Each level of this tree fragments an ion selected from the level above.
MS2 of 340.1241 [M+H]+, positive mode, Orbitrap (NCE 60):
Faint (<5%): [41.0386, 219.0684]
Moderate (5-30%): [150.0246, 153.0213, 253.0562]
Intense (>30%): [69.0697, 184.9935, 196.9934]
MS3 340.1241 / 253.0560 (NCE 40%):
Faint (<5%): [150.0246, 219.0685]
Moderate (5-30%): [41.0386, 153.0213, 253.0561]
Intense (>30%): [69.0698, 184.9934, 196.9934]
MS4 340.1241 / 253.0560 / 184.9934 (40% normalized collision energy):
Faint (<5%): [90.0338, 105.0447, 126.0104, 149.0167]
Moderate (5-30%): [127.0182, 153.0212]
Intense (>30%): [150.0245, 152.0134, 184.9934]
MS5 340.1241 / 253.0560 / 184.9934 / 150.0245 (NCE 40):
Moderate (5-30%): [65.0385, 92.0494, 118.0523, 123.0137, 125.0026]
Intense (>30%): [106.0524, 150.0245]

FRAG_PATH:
C16H23ClN3OS+, minus C4H9NO gives C12H14ClN2S+, minus C5H8 gives C7H6ClN2S+, minus Cl gives C7H6N2S+
1. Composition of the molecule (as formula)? C16H22ClN3OS
2. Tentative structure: CC(C)C(=O)NC(=S)Nc1cccc(Cl)c1N1CCCCC1
